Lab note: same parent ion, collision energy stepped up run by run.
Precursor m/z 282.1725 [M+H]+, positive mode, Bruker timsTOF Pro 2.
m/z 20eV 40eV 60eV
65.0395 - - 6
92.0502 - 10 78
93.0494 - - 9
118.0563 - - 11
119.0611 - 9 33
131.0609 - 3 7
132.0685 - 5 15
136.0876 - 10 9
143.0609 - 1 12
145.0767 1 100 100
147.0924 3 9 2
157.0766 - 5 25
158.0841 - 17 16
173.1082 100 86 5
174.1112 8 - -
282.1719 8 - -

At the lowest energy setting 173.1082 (C11H13N2+) is the base peak; at the highest, 145.0767 (C9H9N2+) is.
1. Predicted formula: C16H19N5
2. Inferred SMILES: CCn1c(C(C)Nc2ncc(C)cn2)nc2ccccc21
